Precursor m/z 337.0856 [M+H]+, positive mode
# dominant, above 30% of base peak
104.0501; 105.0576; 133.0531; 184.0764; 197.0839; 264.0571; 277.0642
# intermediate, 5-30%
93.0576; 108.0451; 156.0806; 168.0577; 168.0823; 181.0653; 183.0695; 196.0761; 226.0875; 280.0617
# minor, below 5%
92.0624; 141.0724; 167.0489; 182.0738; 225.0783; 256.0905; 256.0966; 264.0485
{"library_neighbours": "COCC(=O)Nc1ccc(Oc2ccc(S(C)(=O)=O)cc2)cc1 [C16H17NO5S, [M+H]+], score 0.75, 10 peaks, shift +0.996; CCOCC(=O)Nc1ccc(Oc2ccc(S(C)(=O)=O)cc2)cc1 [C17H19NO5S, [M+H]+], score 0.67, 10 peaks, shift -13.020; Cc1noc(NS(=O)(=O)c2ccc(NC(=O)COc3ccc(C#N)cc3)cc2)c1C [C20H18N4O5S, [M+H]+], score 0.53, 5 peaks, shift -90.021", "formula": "C15H16N2O5S", "groups": "amide; methoxy; sulfonamide; benzene ring", "smiles": "COCC(=O)Nc1ccc(Oc2ccc(S(N)(=O)=O)cc2)cc1", "instrument": "Bruker timsTOF Pro 2", "collision_energy": "40 eV", "ccs": "190.0"}
